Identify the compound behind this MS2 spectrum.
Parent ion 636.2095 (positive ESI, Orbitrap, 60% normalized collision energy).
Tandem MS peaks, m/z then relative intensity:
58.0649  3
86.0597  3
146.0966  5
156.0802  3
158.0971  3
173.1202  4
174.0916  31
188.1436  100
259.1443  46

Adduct [M+H]+ -> M = 636.2095 - 1.0073 = 635.2022 Da
Candidate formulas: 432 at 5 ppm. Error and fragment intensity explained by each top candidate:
C31H29F3N7O3P +0.1 ppm, 100%
C28H34ClF4N3O7 +0.1 ppm, 100%
C40H27F2N3O3 +0.3 ppm, 100%
C35H33N5O3S2 -0.4 ppm, 100%
C29H32F3N5O6S -0.5 ppm, 100%
The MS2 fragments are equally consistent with C29H32F3N5O6S and with C40H27F2N3O3; C29H32F3N5O6S is the formula (-0.5 ppm, RDBE 15).
Product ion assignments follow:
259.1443 C15H19N2O2+, loss of C14H14F3N3O4S
188.1436 C13H18N+, loss of C16H15F3N4O6S
174.0916 C11H12NO+, loss of C18H21F3N4O5S
146.0966 C10H12N+, loss of C19H21F3N4O6S
Record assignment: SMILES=Cc1cc(N2C(=O)NC(=O)C2(C)C)cc(C)c1CCS(=O)(=O)N1CCC2(CC1)N=C(c1ccc(OC(F)(F)F)cc1)NC2=O; formula=C29H32F3N5O6S
